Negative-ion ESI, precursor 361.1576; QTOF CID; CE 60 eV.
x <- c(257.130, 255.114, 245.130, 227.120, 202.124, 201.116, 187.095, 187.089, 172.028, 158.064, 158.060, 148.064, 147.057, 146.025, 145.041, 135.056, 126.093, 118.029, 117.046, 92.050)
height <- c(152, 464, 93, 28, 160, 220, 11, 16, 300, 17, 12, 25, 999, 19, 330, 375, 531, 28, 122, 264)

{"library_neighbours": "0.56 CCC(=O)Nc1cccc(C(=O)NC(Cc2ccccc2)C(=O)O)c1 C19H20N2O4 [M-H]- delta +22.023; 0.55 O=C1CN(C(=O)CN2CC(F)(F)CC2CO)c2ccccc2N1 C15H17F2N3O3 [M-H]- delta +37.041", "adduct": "[M-H]-", "formula": "C19H23FN2O4", "precursor_ion": "C19H22FN2O4-", "rdbe": "9", "groups": "carboxylic acid; amide; benzene ring; pyrrolidine", "smiles": "O=C(Nc1cccc(C(=O)N2CCC(F)(C(=O)O)C2)c1)C1CCCCC1"}
